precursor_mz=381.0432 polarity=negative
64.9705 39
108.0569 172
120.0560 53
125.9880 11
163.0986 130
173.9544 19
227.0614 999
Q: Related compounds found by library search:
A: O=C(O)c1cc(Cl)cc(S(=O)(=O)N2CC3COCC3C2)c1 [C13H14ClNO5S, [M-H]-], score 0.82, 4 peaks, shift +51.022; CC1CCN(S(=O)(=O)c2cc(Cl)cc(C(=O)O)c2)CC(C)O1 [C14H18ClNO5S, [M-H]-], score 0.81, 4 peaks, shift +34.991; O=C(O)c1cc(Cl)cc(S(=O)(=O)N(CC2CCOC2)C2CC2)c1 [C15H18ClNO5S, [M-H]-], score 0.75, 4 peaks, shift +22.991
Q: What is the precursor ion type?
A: [M-H]-
Q: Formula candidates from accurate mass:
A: C14H12F5N2O3P (-0.2 ppm), C15H15ClN4O4S (+0.6 ppm), C14H13F3O9 (-1.8 ppm), C8H15Cl2F3N8S (+9.2 ppm); 204 CHNOPSFCl formulas within 10 ppm
Q: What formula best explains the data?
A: C15H15ClN4O4S
Q: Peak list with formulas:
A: 227.0614 C8H11N4O2S-; 163.0986 C8H11N4-; 120.0560 C6H6N3-; 108.0569 C5H6N3-; 64.9705 HO2S-
Q: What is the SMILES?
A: O=C(O)c1cc(Cl)cc(S(=O)(=O)N2CCN(c3cnccn3)CC2)c1
Q: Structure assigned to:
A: 3-chloro-5-{[4-(pyrazin-2-yl)piperazin-1-yl]sulfonyl}benzoic acid
Q: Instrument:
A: Bruker timsTOF Pro 2
Q: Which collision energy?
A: 40 eV
Q: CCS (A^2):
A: 189.9
